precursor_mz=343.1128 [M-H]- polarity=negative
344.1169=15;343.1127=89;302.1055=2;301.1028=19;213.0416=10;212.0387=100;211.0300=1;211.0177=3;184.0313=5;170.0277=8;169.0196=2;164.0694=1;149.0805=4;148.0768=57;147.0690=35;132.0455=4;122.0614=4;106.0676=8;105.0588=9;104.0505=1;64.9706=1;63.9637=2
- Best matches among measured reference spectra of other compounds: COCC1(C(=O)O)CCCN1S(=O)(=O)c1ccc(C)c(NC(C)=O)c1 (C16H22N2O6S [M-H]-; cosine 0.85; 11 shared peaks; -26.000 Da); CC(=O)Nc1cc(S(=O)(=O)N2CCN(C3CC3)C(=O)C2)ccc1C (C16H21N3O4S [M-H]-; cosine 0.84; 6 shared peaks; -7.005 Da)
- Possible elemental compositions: C18H17F5O (+0.3 ppm), C18H20N2O3S (+1.8 ppm), C12H23Cl2FN4O2 (+5.4 ppm), C14H24Cl2F2N2O (-9.6 ppm); 80 CHNOPSFCl formulas within 10 ppm
- MolecularFormula: C18H20N2O3S
- Top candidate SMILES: CC(=O)Nc1cc(S(=O)(=O)NC2CC2c2ccccc2)ccc1C
- Which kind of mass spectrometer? Bruker timsTOF Pro 2
- Collision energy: stepped 20/40/60 eV
- CCS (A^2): 179.4
